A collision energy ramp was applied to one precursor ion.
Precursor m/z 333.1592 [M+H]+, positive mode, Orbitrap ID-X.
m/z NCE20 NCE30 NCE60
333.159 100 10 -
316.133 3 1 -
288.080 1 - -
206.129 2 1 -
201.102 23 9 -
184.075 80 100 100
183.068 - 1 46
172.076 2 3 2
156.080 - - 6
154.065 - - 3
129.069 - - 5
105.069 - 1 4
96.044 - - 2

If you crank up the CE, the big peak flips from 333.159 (C21H21N2O2+) to 184.075 (C12H10NO+).
fragments: 201.102 C12H13N2O+, 184.075 C12H10NO+, 183.068 C12H9NO+
formula: C21H20N2O2
smiles: Cc1cccc(CC(=O)NCc2cccc(Oc3ccccn3)c2)c1
name: 2-(3-methylphenyl)-N-{[3-(pyridin-2-yloxy)phenyl]methyl}acetamide
